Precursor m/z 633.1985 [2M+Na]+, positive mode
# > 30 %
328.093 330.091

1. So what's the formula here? C14H16ClN5O
2. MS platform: Bruker timsTOF Pro 2
3. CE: stepped 20/40/60 eV
4. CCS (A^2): 257.0
